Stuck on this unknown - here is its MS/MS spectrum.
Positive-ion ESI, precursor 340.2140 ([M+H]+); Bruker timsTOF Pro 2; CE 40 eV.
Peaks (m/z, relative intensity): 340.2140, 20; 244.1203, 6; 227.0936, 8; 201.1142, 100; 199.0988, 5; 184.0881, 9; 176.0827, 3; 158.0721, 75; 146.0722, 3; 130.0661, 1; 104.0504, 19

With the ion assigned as [M+H]+, the free molecule has mass 340.2140 - 1.0073 = 339.2067.
Exam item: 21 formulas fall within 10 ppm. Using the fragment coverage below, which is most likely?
C19H25N5O +2.4 ppm, 100%
C17H30N3O2P -2.5 ppm, 63%
C18H29NO5 +6.3 ppm, 63%
In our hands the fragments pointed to C19H25N5O: +2.4 ppm, RDBE 10.
Observed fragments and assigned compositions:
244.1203 C12H14N5O+, loss of C7H12
227.0936 C12H11N4O+, loss of C7H15N
201.1142 C11H13N4+, loss of C8H13NO
199.0988 C11H11N4+, loss of C8H15NO
184.0881 C11H10N3+, loss of C8H16N2O
158.0721 C9H8N3+, loss of C10H18N2O
104.0504 C7H6N+, loss of C12H20N4O
Portions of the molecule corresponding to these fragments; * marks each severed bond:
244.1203 *NC(=O)N1CCn2c(nnc2-c2ccccc2)C1
227.0936 *C(=O)N1CCn2c(nnc2-c2ccccc2)C1
201.1142 *N1CCn2c(nnc2-c2ccccc2)C1
199.0988 *N1CCn2c(nnc2-c2ccccc2)C1
The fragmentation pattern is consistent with CC1(CNC(=O)N2CCn3c(nnc3-c3ccccc3)C2)CCCC1, formula C19H25N5O.
